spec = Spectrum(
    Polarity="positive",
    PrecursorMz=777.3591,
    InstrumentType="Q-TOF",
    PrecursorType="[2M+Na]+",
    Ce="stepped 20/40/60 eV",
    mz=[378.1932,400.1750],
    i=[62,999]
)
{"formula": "C21H23N5O2", "precursor_ion": "C42H46N10NaO4+", "fragments": "400.1750 C21H23N5NaO2+"}
